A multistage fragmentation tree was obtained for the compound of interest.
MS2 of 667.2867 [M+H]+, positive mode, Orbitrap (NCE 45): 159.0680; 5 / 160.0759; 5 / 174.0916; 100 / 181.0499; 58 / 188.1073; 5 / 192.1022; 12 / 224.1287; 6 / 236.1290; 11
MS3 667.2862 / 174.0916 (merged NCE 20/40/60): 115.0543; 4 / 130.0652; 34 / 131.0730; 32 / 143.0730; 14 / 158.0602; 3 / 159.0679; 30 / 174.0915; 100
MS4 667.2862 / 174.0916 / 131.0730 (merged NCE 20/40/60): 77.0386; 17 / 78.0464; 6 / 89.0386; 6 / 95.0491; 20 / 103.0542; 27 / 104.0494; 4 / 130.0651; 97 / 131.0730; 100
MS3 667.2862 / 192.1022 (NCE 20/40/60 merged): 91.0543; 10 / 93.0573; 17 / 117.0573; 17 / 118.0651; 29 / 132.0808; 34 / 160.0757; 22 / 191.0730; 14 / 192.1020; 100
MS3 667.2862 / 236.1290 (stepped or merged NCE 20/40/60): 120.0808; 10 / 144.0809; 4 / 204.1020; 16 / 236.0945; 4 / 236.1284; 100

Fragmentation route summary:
C35H43N2O11+, minus C24H31NO10 gives C11H12NO+, minus C2H3O gives C9H9N+
C35H43N2O11+, minus C24H29NO9 gives C11H14NO2+
C35H43N2O11+, minus C22H25NO8 gives C13H18NO3+
Formula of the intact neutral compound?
C35H42N2O11
Chemotaxonomic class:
Alkaloids and derivatives / Yohimbine alkaloids
Q: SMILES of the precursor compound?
CCOC(=O)Oc1c(OC)cc(C(=O)OC2CC3CN4CCc5c([nH]c6cc(OC)ccc56)C4CC3C(C(=O)OC)C2OC)cc1OC
Proper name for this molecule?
syrosingopine
